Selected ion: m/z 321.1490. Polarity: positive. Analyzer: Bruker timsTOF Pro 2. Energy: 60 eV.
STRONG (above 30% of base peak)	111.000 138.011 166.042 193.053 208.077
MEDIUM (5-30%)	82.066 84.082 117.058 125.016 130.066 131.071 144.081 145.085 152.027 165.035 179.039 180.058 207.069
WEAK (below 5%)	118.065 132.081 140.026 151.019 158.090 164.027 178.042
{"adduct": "[M+H]+", "candidate_formulas": "C16H23F3OS (-1.4 ppm), C9H23F2N4O4P (-2.4 ppm), C10H23ClF2N4O3 (-3.0 ppm), C16H21ClN4O (+4.2 ppm), C14H25FN2OS2 (+7.8 ppm); 44 CHNOPSFCl formulas within 10 ppm", "formula": "C16H21ClN4O", "precursor_ion": "C16H22ClN4O+", "rdbe": "8", "smiles": "CCc1nnc(CN2CCN(c3cccc(Cl)c3)CC2C)o1"}
